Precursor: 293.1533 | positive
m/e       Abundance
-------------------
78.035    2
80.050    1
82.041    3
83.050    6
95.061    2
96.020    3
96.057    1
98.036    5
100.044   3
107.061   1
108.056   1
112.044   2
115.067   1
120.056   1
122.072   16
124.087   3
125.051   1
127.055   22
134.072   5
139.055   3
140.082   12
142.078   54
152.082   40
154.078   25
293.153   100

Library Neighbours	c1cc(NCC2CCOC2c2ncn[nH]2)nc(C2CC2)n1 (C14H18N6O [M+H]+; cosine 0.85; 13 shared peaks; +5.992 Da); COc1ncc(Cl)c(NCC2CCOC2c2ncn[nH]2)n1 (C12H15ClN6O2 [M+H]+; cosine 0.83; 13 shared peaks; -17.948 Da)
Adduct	[M+H]+
Neutral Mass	292.1448
Formula	C13H17FN6O
Smiles	CCc1ncnc(NCC2CCOC2c2ncn[nH]2)c1F
Instrument	Bruker timsTOF Pro 2
Collision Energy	20/40/60 eV combined
Ccs	167.4
